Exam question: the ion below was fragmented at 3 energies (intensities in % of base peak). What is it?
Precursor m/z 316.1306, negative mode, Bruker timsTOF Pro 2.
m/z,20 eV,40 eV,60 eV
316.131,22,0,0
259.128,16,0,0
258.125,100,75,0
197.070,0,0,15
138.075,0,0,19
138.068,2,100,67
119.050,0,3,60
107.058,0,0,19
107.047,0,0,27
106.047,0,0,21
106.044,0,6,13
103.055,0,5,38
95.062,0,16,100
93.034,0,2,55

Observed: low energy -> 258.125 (C14H16N3O2-) base peak; high energy -> 95.062 (C5H7N2-) base peak.
adduct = [M-H]-
fragments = 258.125 C14H16N3O2-, 138.068 C6H8N3O-, 119.050 C8H7O-, 103.055 C8H7-, 95.062 C5H7N2-, 93.034 C6H5O-
formula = C16H19N3O4
smiles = Cc1c(C(=O)NCCc2ccc(OCC(=O)O)cc2)cnn1C
name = 2-(4-{2-[(1,5-dimethyl-1H-pyrazol-4-yl)formamido]ethyl}phenoxy)acetic acid
